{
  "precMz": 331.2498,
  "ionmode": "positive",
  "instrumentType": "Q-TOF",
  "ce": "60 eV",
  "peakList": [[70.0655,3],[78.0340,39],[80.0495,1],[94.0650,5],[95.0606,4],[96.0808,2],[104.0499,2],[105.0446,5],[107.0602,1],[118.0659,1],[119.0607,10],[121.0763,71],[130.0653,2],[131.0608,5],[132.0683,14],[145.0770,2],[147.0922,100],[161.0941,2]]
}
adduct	[M+H]+
neutral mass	330.2420
candidate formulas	C19H30N4O (+1.7 ppm), C16H31FN4O2 (-1.8 ppm), C17H35N2O2P (-3.3 ppm), C18H35ClN2O (-3.8 ppm), C16H34N4OS (-8.5 ppm); 11 CHNOPSFCl formulas within 10 ppm
formula	C19H30N4O
groups	amide, tertiary amine, pyridine, piperazine
smiles	CC1CCC(NC(=O)C(C)N2CCN(c3ccccn3)CC2)CC1
